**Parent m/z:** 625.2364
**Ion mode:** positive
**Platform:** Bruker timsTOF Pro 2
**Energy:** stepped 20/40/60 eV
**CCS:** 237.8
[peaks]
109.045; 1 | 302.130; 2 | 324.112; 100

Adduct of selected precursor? [2M+Na]+. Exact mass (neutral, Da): 301.1227. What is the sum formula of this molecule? C16H16FN3O2. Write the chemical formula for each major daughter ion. 324.112 C16H16FN3NaO2+. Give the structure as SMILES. C#CCN(Cc1ccc(F)cc1)C(=O)NCc1cc(C)on1.
